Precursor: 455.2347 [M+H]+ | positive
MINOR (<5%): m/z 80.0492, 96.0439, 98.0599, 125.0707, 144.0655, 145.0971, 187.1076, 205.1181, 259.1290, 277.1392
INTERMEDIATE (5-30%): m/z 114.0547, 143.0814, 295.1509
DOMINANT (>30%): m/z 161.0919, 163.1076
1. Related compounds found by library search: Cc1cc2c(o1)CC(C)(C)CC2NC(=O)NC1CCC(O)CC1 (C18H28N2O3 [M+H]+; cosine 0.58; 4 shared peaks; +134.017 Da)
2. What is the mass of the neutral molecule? 454.2275
3. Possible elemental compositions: C17H34N4O10 (-0.2 ppm), C22H38F3O2PS (-1.8 ppm), C20H32FN6O3P (+3.7 ppm); 69 CHNOPSFCl formulas within 5 ppm
4. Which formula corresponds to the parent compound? C17H34N4O10
5. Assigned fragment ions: 295.1509 C11H23N2O7+; 205.1181 C8H17N2O4+; 163.1076 C6H15N2O3+; 161.0919 C6H13N2O3+; 143.0814 C6H11N2O2+; 114.0547 C5H8NO2+
6. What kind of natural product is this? Carbohydrates > Polyols > Amino cyclitols
7. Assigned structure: NCC1OC(OC2C(N)CC(N)C(O)C2OC2OC(CO)C(O)C2O)C(N)C(O)C1O
8. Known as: ribostamycin
9. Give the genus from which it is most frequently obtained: Streptomyces
10. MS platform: Orbitrap ID-X
11. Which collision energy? NCE 30
